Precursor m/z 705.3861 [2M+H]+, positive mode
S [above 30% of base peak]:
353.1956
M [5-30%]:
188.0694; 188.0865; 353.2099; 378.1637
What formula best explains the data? C20H24N4O2
SMILES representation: Cn1cc(CC2CCN(C(=O)c3ccc4c(c3)C(C)(C)C(=O)N4)C2)cn1
Identify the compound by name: 3,3-dimethyl-5-{3-[(1-methyl-1H-pyrazol-4-yl)methyl]pyrrolidine-1-carbonyl}-2,3-dihydro-1H-indol-2-one
Instrument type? Bruker timsTOF Pro 2
Energy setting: stepped 20/40/60 eV
Collision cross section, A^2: 260.2
